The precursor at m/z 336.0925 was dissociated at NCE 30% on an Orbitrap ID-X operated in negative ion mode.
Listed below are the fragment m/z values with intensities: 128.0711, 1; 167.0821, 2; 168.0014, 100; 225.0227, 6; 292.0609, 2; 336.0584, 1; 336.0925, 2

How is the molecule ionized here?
[M-H]-
Give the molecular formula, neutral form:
C16H17ClFN3O2
What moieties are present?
amide, benzene ring, indole, piperidine, aryl fluoride, aryl chloride
Any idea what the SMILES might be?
CNC(=O)C1CCCCN1C(=O)c1[nH]c2ccc(F)cc2c1Cl
Molecule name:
1-(3-chloro-5-fluoro-1H-indole-2-carbonyl)-N-methylpiperidine-2-carboxamide
